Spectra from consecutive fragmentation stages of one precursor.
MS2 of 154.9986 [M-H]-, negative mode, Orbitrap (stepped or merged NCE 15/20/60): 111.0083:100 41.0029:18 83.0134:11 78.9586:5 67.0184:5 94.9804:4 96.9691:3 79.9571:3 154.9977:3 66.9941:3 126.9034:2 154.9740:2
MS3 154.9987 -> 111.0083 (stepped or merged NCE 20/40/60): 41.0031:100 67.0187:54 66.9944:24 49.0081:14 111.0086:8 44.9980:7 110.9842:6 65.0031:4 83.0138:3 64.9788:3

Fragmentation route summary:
C6H3O5- -(CO2)-> C5H3O3-
1. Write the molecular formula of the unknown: C6H4O5
2. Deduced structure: O=C(O)c1ccc(C(=O)O)o1
3. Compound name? 2,5-Furandicarboxylic acid
